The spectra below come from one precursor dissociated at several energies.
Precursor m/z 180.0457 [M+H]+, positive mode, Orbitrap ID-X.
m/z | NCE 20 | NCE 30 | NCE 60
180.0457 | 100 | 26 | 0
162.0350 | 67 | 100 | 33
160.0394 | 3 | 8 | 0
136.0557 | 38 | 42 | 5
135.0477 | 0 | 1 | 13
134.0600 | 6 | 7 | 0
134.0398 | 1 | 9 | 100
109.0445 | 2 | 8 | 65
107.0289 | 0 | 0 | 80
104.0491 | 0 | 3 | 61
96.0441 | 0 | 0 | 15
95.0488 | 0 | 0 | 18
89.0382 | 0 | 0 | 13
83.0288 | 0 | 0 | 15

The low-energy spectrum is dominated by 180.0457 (C9H7FNO2+), the high-energy spectrum by 134.0398 (C8H5FN+).
Fragments: 162.0350 C9H5FNO+, 136.0557 C8H7FN+, 135.0477 C8H6FN+, 134.0398 C8H5FN+, 109.0445 C7H6F+
Formula: C9H6FNO2
Smiles: O=C(O)c1c[nH]c2cccc(F)c12
Name: 4-FLUORO-1H-INDOLE-3-CARBOXYLIC ACID
